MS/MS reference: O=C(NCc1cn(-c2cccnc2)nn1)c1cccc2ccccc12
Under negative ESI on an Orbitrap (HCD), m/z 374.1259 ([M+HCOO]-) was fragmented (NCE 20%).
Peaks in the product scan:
DOMINANT [above 30% of base peak]: 44.9979, 170.0613 [C11H8NO-] | INTERMEDIATE [5-30%]: 300.1152 | MINOR [below 5%]: 328.1214 [C19H14N5O-]
